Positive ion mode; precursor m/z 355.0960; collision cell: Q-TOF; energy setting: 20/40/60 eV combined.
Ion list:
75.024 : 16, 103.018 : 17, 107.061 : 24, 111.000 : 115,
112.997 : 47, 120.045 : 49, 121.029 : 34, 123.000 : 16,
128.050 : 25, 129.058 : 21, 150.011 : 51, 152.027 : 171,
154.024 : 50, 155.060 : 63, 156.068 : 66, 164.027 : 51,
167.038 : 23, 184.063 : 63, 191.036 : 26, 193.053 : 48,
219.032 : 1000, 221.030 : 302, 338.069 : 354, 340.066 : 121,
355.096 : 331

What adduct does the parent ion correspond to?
[M+H]+
Candidate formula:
C18H15ClN4O2
Structural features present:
amide, benzene ring, pyrazole, aryl chloride
Proposed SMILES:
Cc1c(C(=O)Nc2ccc(C(N)=O)cc2)cnn1-c1cccc(Cl)c1
